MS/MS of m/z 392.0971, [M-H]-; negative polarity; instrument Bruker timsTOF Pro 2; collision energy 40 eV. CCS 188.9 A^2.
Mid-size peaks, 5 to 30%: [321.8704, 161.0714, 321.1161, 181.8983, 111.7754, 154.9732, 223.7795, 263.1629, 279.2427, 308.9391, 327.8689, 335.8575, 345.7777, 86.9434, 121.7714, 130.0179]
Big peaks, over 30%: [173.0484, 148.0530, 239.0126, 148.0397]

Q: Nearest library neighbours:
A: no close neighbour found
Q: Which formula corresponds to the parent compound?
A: C17H14F3N5O3
Q: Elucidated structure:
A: COc1ccc(-n2ncc(C(=O)Nc3ccc(O)c(C)c3)c2C(F)(F)F)nn1
